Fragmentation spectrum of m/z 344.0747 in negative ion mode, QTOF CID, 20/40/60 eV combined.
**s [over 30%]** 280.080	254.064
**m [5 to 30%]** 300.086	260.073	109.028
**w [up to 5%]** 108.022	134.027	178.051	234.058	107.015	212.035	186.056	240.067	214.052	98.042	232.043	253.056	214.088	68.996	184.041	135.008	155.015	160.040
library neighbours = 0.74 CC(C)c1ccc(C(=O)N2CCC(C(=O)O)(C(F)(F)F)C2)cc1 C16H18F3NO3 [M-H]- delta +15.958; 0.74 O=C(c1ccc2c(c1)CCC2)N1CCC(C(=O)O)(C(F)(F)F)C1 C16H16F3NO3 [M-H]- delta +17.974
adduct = [M-H]-
candidate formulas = C21H15NO2S (-1.1 ppm), C15H14F3NO5 (-1.2 ppm), C15H17F2NO4S (-7.7 ppm), C16H13ClFN5O (+7.9 ppm); 89 CHNOPSFCl formulas within 10 ppm
formula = C15H14F3NO5
fragments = 300.086 C14H13F3NO3-; 280.080 C14H12F2NO3-; 260.073 C14H11FNO3-; 254.064 C12H10F2NO3-; 109.028 C4H4F3-
smiles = O=C(c1ccc2c(c1)OCCO2)N1CCC(C(=O)O)(C(F)(F)F)C1
